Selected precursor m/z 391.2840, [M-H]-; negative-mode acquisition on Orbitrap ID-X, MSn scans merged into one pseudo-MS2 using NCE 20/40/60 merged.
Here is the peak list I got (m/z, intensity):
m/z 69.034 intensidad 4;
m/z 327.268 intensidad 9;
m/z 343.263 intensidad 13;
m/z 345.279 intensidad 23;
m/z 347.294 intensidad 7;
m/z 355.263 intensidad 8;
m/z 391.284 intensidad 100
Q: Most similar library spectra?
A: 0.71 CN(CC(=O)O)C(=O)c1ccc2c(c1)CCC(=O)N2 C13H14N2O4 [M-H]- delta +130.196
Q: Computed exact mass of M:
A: 392.2927
Q: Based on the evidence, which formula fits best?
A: C24H40O4
Q: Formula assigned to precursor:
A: C24H39O4-
Q: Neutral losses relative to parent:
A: H4O2 (two waters) to 355.263; CO2 (carbon dioxide) to 347.294; CH2O2 (formic acid (or H2O + CO)) to 345.279
Q: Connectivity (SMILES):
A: CC(CCC(=O)O)C1CCC2C3CCC4CC(O)CCC4(C)C3CC(O)C12C
Q: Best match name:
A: Deoxycholic acid
Q: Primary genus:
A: Homo
